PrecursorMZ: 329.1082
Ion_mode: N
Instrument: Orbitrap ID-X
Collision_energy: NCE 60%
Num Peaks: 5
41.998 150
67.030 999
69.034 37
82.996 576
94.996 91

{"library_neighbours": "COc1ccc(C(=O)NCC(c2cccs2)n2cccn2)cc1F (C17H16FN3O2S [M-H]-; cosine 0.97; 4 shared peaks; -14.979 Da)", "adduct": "[M-H]-", "candidate_formulas": "C10H17F3N4O5 (+1.1 ppm), C16H18N4O2S (+1.3 ppm), C11H13F3N8O (-2.9 ppm), C14H20FN2O4P (+3.0 ppm), C14H23N2O3PS (-3.7 ppm); 29 CHNOPSFCl formulas within 5 ppm", "formula": "C16H18N4O2S", "fragments": "94.996 C5H3S-, 82.996 C4H3S-, 67.030 C3H3N2-, 41.998 CNO-", "diagnostic_ions": "41.998 = cyanate", "smiles": "Cc1noc(C)c1CC(=O)NCC(c1cccs1)n1cccn1"}
